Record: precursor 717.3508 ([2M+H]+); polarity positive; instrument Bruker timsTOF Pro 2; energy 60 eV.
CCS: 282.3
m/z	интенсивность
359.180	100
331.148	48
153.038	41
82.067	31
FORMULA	C20H26N2O2S
SMILES	CCc1c(C(=O)N2CC3(C2)CN(C(=O)C2CC24CCC4)C3)csc1C
NAME	2-(4-ethyl-5-methylthiophene-3-carbonyl)-6-{spiro[2.3]hexane-1-carbonyl}-2,6-diazaspiro[3.3]heptane
